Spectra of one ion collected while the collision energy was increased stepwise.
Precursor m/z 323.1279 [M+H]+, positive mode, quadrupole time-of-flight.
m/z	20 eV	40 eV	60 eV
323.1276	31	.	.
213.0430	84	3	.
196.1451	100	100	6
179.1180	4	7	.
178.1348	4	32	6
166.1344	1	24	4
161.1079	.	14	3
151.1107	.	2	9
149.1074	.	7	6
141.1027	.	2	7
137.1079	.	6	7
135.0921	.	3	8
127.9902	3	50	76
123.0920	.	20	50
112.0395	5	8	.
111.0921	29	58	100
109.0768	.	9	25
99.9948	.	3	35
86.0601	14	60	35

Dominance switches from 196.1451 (C10H18N3O+) to 111.0921 (C6H11N2+) across the collision energy range.
Fragments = 213.0430 C9H10ClN2O2+; 196.1451 C10H18N3O+; 178.1348 C10H16N3+; 166.1344 C9H16N3+; 161.1079 C10H13N2+; 127.9902 C5H3ClNO+; 123.0920 C7H11N2+; 111.0921 C6H11N2+
Formula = C15H19ClN4O2
Smiles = c1(Cl)c[nH]c(C(=O)NC2CCOC2c2c(C)nn(C)c2C)c1
